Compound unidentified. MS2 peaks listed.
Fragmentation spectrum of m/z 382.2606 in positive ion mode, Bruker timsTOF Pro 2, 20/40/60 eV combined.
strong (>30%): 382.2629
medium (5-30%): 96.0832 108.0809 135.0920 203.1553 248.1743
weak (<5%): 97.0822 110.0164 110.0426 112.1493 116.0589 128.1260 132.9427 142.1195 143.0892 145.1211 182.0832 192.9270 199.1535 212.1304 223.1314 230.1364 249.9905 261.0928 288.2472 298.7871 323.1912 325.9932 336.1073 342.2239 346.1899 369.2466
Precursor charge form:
[M+H]+
MolecularFormula:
C22H31N5O
Q: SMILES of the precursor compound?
CN(C)c1ccc(CNC(=O)C2CCn3c(cnc3C3CCCCC3)C2)cn1
